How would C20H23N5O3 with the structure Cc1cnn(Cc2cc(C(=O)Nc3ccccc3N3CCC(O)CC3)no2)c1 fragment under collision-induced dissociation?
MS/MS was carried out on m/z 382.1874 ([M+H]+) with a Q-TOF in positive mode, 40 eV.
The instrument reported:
# Moderate (5 to 30%)
95.061 [C5H7N2+], 164.082 [C8H10N3O+], 173.071 [C10H9N2O+], 219.113 [C12H15N2O2+]
# Intense (over 30%)
119.061 [C7H7N2+], 147.056 [C8H7N2O+], 173.108 [C11H13N2+], 201.103 [C12H13N2O+]
Ion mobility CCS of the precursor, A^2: 197.5
